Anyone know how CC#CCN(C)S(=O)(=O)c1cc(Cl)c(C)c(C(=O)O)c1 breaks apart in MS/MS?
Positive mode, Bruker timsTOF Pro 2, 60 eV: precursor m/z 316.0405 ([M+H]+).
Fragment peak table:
30-100%	77.039, 113.016
5-30%	169.006, 78.047, 130.972, 141.011, 82.066, 105.034, 134.037
0-5%	84.081, 125.016, 123.001, 141.070
CCS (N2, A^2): 169.0
